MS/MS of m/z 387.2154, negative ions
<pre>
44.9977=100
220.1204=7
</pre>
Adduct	[M+HCOO]-
Formula	C18H26N6O
Fragments	220.1204 C10H14N5O-
Groups	urea, benzene ring, pyrimidine
Smiles	Cc1cc(N(C)C)nc(NCCNC(=O)Nc2ccc(C)c(C)c2)n1
Instrument	Orbitrap ID-X
Collision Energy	20% (normalized)
